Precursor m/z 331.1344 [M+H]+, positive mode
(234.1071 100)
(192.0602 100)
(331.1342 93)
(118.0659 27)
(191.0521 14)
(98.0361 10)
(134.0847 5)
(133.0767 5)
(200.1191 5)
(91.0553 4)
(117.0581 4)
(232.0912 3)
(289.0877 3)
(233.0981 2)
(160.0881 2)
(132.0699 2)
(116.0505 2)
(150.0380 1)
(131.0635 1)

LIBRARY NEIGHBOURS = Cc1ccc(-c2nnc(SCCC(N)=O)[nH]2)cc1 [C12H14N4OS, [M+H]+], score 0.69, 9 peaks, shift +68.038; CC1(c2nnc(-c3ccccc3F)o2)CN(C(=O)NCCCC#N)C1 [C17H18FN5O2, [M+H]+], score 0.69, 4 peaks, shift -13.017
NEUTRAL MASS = 330.1263
FORMULA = C15H18N6OS
FRAGMENTS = 234.1071 C12H16N3S+, 192.0602 C9H10N3S+, 98.0361 C3H4N3O+
GROUPS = thioether, benzene ring
SMILES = CCCn1c(SCc2nc(=O)[nH][nH]2)nnc1-c1cccc(C)c1
INSTRUMENT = Bruker timsTOF Pro 2
COLLISION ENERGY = 20/40/60 eV combined
CCS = 181.4
